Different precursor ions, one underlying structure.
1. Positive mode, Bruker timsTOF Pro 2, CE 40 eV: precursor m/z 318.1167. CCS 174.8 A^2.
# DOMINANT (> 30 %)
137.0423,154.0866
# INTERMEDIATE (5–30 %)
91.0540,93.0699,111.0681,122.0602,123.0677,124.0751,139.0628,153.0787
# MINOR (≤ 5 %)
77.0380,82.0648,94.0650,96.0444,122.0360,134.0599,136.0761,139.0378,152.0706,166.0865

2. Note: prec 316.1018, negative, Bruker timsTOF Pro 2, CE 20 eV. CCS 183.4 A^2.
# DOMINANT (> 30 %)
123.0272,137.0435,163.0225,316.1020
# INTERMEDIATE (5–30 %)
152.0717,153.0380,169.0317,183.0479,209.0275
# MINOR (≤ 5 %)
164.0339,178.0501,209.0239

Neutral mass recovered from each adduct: 317.1094 from 318.1167 as [M+H]+, 317.1091 from 316.1018 as [M-H]-.
formula	C17H19NO3S
fragments	from the [M-H]- precursor, 209.0275 C10H9O3S-, 163.0225 C9H7OS-, 152.0717 C8H10NO2-, 137.0435 C8H9S-, 123.0272 C7H7S-
smiles	COc1cc(NC(=O)CSc2ccc(C)cc2)cc(OC)c1
